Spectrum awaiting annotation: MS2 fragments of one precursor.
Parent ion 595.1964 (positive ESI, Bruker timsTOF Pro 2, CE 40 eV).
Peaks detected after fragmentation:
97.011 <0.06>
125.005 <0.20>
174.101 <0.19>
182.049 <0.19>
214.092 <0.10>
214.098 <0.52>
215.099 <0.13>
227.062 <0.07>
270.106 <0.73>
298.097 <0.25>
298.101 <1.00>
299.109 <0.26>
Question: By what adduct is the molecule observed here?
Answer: [2M+H]+
Question: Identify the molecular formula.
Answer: C16H15N3OS
Question: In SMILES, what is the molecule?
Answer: N#Cc1cccc(CN2CCNC(=O)C2c2cccs2)c1
